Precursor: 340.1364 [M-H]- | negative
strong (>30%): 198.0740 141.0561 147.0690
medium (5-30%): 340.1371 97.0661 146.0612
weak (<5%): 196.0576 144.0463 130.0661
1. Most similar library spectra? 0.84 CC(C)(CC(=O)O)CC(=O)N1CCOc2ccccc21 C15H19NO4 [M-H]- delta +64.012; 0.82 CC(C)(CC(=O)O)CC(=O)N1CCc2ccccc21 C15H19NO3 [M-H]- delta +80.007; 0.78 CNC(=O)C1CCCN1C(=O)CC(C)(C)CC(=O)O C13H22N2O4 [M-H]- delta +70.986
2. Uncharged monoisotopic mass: 341.1439
3. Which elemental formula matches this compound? C17H21F2NO4
4. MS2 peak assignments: 198.0740 C10H10F2NO-, 147.0690 C9H9NO-, 146.0612 C9H8NO-, 141.0561 C7H9O3-, 97.0661 C6H9O-
5. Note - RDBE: 7
6. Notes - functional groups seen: carboxylic acid, amide, benzene ring
7. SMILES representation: CC(C)(CC(=O)O)CC(=O)N1CCCc2cc(OC(F)F)ccc21
8. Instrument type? Bruker timsTOF Pro 2
9. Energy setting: 20/40/60 eV combined
10. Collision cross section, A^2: 181.8
